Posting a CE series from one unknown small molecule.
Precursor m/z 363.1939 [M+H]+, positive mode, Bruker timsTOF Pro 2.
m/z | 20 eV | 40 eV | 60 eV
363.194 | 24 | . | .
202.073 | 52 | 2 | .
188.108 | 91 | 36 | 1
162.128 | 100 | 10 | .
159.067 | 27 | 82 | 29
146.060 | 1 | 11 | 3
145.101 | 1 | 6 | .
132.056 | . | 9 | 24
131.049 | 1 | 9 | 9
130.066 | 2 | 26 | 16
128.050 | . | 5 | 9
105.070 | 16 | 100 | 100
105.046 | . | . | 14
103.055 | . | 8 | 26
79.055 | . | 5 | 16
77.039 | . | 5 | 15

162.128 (C11H16N+) is most intense at low collision energy but is overtaken by 105.070 (C8H9+) at high collision energy.
Q: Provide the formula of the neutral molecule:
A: C20H22N6O
Q: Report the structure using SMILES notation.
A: C=CCN(CCc1ccccc1)C(=O)NCc1cccnc1-n1cncn1
